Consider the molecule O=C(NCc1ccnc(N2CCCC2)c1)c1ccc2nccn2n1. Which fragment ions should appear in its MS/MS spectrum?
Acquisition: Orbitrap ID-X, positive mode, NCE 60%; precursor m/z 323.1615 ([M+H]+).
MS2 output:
m/z (Th)	Abund [%]	Ion
120.055	57	C6H6N3+
133.076	56	C8H9N2+
161.107	66	C10H13N2+
162.066	21	C8H8N3O+
202.097	19	C11H12N3O+
204.113	100	C11H14N3O+
321.145	22
323.161	27	C17H19N6O+
